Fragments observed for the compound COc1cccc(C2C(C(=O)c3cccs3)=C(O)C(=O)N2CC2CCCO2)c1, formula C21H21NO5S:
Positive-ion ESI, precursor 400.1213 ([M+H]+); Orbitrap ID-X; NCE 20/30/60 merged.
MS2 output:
MEDIUM: m/z 85.0646 [C5H9O+] / 203.0525 / 232.0606 [C12H10NO4+] / 316.1177 [C17H18NO5+] / 334.1282 / 400.1208 [C21H22NO5S+]
TALL: m/z 110.9896 [C5H3OS+] / 271.0425 [C15H11O3S+]
